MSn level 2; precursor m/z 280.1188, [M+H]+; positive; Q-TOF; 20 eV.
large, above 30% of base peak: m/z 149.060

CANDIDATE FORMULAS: C14H17NO5 (+3.0 ppm), C12H19F2NO2S (+3.8 ppm), C12H22FNOS2 (-4.2 ppm), C13H18N3O2P (-7.7 ppm); 20 CHNOPSFCl formulas within 10 ppm
FORMULA: C14H17NO5
SMILES: C(=O)(O)C1COCCN1C(=O)c1ccc(COC)cc1
